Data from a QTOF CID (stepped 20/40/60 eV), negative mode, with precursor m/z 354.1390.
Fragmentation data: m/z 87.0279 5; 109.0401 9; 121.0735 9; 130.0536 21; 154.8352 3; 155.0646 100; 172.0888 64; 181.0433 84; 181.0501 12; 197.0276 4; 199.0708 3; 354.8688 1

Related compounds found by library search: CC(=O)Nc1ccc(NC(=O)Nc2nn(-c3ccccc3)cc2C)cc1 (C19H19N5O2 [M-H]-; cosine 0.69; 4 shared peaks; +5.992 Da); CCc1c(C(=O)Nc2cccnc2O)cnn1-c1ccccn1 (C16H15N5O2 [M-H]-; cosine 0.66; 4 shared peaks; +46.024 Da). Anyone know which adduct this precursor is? [M-H]-. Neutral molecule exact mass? 355.1467. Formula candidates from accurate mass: C18H21N5OS (-1.1 ppm), C20H22ClN3O (+3.2 ppm), C14H29NO5S2 (-6.9 ppm); 56 CHNOPSFCl formulas within 10 ppm. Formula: C18H21N5OS. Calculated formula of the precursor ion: C18H20N5OS-. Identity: 3-[1-(2-ethyl-1,3-thiazol-4-yl)ethyl]-1-(5-methyl-1-phenyl-1H-pyrazol-4-yl)urea. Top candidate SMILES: CCc1nc(C(C)NC(=O)Nc2cnn(-c3ccccc3)c2C)cs1.
